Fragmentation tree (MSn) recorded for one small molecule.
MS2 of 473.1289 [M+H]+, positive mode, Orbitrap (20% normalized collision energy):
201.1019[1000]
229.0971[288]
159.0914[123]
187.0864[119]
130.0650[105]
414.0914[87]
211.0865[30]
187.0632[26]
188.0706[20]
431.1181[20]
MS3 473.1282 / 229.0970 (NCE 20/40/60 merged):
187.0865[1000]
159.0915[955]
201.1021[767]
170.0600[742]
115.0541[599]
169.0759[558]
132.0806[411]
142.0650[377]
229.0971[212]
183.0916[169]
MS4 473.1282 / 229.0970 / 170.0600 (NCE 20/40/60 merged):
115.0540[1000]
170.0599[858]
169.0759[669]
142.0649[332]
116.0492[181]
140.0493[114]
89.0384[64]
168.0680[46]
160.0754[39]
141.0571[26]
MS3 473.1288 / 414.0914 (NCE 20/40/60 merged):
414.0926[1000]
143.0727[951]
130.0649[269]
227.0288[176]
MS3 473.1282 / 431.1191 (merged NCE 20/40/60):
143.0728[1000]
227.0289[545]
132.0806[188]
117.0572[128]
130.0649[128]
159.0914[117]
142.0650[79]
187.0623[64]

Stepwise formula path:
C22H19F6N2O3+, minus C9H6F6O gives C13H13N2O2+, minus C2H5NO gives C11H8NO+
C22H19F6N2O3+, minus C2H5NO gives C20H14F6NO2+
C22H19F6N2O3+, minus C2H2O gives C20H17F6N2O2+
- What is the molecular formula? C22H18F6N2O3
- Structure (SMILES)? CC(=O)NC(Cc1c[nH]c2ccccc12)C(=O)OCc1cc(C(F)(F)F)cc(C(F)(F)F)c1
